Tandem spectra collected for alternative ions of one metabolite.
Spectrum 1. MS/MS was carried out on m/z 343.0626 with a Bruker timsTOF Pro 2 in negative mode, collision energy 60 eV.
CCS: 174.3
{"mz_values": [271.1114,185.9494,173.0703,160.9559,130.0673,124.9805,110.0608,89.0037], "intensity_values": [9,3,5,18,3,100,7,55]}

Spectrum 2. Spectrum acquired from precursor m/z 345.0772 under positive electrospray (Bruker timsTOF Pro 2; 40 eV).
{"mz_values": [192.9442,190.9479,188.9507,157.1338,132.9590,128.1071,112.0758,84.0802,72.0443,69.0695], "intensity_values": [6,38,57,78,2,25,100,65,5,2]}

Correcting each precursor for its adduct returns 344.0699 from 343.0626 as [M-H]-; 344.0699 from 345.0772 as [M+H]+.
- Which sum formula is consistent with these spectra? C15H18Cl2N2O3
- Dominant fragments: from the [M-H]- precursor, 160.9559 C6H3Cl2O-; 124.9805 C6H2ClO-; 110.0608 C6H8NO-; 89.0037 C6HO-
- Library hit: 1-(2,4-dichloro-6-hydroxybenzoyl)-N,N-dimethylpiperidine-3-carboxamide
- SMILES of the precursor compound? CN(C)C(=O)C1CCCN(C(=O)c2c(O)cc(Cl)cc2Cl)C1
